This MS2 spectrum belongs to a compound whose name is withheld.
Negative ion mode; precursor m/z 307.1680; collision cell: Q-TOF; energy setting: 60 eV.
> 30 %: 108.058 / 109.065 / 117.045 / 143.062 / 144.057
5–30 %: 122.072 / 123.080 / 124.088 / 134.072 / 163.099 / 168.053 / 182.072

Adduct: [M-H]-
Formula: C17H20N6
Smiles: c1(C(C)C)nc2n(n1)CC(Nc1cnc3ccccc3n1)CC2
